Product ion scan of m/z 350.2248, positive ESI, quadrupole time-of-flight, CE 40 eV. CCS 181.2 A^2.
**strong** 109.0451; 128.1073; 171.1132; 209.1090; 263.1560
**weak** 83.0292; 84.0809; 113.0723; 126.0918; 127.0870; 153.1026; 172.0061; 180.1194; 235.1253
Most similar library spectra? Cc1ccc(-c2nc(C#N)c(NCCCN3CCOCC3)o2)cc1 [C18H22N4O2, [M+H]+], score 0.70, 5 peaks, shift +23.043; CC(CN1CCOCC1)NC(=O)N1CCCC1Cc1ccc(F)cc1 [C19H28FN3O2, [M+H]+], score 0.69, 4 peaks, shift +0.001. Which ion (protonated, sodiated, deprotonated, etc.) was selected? [M+H]+. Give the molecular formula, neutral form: C19H28FN3O2. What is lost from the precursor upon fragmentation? C4H9NO (morpholine) to 263.1560. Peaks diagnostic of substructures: 109.0451 = fluorobenzyl. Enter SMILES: CC(CN1CCOCC1)NC(=O)N(Cc1ccccc1F)C1CCC1. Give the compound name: 1-cyclobutyl-1-[(2-fluorophenyl)methyl]-3-[1-(morpholin-4-yl)propan-2-yl]urea.
